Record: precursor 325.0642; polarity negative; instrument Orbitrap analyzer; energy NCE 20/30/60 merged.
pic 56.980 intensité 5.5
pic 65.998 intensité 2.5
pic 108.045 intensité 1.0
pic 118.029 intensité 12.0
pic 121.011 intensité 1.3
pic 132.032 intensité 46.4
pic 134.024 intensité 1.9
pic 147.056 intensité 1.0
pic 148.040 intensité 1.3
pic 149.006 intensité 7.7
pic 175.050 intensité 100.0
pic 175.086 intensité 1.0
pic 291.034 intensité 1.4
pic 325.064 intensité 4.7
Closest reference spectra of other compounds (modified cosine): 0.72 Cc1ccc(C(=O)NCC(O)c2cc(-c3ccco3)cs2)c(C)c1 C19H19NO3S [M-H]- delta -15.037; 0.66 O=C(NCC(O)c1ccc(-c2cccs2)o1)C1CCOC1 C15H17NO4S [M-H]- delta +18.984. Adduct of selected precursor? [M-H]-. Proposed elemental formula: C17H14N2O3S. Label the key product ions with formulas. 175.050 C9H7N2O2-; 149.006 C8H5OS-; 132.032 C7H4N2O-; 118.029 C7H4NO-. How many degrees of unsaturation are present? 12. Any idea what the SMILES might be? c1cc(-c2ccco2)sc1C(O)CNc1nc2ccccc2o1.
